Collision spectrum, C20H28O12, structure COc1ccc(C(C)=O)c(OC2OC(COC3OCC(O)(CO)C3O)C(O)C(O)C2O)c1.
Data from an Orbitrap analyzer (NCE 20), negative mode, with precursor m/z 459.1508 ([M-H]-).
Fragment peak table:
mz | norm. int. (%) | assignment
89.0239 | 13.2 | C3H5O3-
165.0548 | 100.0 | C9H9O3-
233.0652 | 18.0 | C9H13O7-
293.0869 | 50.3 | C11H17O9-
